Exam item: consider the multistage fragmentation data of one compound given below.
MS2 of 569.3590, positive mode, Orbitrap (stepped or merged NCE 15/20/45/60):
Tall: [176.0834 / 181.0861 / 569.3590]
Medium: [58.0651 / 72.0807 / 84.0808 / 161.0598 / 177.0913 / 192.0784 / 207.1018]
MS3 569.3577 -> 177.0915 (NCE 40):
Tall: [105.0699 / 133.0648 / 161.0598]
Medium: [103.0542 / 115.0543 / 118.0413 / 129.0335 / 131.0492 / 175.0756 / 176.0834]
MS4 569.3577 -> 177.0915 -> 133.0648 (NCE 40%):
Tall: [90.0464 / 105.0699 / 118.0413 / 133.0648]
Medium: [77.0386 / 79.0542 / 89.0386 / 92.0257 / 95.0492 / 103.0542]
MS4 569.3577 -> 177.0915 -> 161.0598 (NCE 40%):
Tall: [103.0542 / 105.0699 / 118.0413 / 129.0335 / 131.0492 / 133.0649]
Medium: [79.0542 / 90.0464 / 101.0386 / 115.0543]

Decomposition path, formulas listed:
C33H49N2O6+ -(C22H36N2O4)-> C11H13O2+ -(C2H4O)-> C9H9O+
C33H49N2O6+ -(C22H36N2O4)-> C11H13O2+ -(CH4)-> C10H9O2+
ADDUCT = [M+H]+
FORMULA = C33H48N2O6
SMILES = COc1cc(C=CCCCN2CCCN(CCCC=Cc3cc(OC)c(OC)c(OC)c3)CC2)cc(OC)c1OC
